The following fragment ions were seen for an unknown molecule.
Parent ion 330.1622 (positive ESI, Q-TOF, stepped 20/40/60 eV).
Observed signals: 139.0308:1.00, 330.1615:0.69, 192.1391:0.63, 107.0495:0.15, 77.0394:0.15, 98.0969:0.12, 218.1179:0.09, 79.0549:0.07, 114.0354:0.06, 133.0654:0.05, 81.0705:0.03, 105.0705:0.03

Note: [M+H]+ assumed; M = 330.1622 - 1.0073 = 329.1549 Da.
Mass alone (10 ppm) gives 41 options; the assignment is C18H20FN3O2, error +2.9 ppm, RDBE 10.
Annotated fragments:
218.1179 C13H16NO2+, loss of C5H5FN2
139.0308 C6H4FN2O+, loss of C12H17NO
107.0495 C7H7O+, loss of C11H14FN3O
98.0969 C6H12N+, loss of C12H9FN2O2
81.0705 C6H9+, loss of C12H12FN3O2
Substructure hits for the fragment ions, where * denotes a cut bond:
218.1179 *C(=O)N1CCC(COc2ccccc2)CC1
139.0308 *C(=O)Nc1ccncc1F
107.0495 *COc1ccccc1
98.0969 *CC1CCN(*)CC1
Compound: O=C(Nc1ccncc1F)N1CCC(COc2ccccc2)CC1; Formula: C18H20FN3O2
